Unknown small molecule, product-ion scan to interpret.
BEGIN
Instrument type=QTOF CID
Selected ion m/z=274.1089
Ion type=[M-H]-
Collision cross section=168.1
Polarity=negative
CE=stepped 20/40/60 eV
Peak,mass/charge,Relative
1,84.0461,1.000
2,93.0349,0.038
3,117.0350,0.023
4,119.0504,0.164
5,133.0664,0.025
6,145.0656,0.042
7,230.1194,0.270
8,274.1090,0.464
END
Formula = C15H17NO4
Smiles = CC(NC(=O)C1(C(=O)O)CC1)C1COc2ccccc21
